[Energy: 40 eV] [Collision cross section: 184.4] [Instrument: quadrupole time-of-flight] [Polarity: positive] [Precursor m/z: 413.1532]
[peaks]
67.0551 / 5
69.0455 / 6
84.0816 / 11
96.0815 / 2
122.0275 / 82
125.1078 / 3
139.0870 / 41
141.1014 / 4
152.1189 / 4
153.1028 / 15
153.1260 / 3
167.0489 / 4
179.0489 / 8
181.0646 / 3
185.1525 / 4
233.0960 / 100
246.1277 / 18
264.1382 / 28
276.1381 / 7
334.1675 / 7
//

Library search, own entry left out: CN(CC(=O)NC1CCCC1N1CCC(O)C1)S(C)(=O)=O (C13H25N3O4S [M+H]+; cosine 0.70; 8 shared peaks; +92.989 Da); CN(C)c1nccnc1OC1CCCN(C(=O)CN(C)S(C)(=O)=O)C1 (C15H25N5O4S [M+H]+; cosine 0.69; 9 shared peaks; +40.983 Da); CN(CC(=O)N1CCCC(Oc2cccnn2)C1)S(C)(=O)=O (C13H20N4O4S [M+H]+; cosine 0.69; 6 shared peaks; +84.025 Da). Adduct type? [M+H]+. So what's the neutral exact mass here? 412.1450. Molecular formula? C14H28N4O6S2. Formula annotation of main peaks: 233.0960 C9H17N2O3S+; 139.0870 C7H11N2O+; 122.0275 C3H8NO2S+. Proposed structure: CCS(=O)(=O)NCC(=O)N1CCCC1CN(C)C(=O)CN(C)S(C)(=O)=O.
